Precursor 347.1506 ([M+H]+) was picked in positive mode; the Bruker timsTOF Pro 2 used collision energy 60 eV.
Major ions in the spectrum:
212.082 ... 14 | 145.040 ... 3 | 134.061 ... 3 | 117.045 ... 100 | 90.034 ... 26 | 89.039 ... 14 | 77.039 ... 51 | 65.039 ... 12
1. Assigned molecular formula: C20H18N4O2
2. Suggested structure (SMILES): O=C(c1nc(C2CC2)n(-c2ccccc2)n1)N1CCOc2ccccc21
